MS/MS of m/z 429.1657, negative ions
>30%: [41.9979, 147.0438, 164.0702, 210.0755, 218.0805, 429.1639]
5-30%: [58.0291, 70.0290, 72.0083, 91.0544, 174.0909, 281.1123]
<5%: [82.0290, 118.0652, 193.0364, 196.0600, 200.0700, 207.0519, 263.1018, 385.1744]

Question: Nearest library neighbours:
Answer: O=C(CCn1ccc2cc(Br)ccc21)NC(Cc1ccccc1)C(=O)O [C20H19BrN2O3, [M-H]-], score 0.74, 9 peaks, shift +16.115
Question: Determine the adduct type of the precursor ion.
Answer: [M-H]-
Question: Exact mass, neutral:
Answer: 430.1740
Question: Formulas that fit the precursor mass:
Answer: C22H26N2O7 (-2.4 ppm), C19H26F3N4O2P (-3.7 ppm), C16H24F2N8O2S (+4.4 ppm); 89 CHNOPSFCl formulas within 5 ppm
Question: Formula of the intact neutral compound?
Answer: C22H26N2O7
Question: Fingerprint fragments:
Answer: 41.9979 = cyanate
Question: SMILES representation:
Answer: COc1cc(C(=O)NCCC(=O)NC(Cc2ccccc2)C(=O)O)cc(OC)c1OC
Question: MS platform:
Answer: Orbitrap ID-X
Question: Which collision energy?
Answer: stepped or merged NCE 20/30/60
